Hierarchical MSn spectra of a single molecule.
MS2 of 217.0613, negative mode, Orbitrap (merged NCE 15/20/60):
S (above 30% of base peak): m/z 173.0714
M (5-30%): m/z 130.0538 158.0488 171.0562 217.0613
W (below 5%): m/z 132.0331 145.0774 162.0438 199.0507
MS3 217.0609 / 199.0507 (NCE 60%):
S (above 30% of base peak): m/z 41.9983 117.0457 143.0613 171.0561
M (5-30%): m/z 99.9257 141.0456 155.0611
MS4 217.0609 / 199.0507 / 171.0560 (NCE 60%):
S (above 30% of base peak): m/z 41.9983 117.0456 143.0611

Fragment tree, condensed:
C11H9N2O3-, minus H2O gives C11H7N2O2-, minus CO gives C10H7N2O-
ADDUCT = [M-H]-
FORMULA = C11H10N2O3
SMILES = O=C(O)CCc1nc2ccccc2[nH]c1=O
